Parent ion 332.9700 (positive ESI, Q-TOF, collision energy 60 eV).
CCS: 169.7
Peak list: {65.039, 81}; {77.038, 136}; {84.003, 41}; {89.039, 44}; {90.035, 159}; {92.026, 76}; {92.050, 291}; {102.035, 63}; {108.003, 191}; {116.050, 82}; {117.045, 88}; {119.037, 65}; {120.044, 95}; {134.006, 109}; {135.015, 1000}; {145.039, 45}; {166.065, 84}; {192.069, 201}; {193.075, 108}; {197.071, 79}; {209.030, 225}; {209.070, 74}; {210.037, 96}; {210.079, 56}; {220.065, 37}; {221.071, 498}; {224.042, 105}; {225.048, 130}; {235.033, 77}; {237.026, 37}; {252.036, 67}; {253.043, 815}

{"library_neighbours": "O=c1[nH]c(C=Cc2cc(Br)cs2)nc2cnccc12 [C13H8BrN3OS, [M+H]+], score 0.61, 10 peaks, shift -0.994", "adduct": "[M+H]+", "formula": "C14H9BrN2OS", "fragments": "253.043 C14H9N2OS+, 252.036 C14H8N2OS+, 235.033 C14H7N2S+, 225.048 C13H9N2S+, 224.042 C13H8N2S+, 117.045 C7H5N2+, 108.003 C6H4S+, 77.038 C6H5+", "neutral_losses": "BrH (hydrogen bromide) to 253.043", "rdbe": "11", "smiles": "O=c1[nH]c(C=Cc2cc(Br)cs2)nc2ccccc12"}
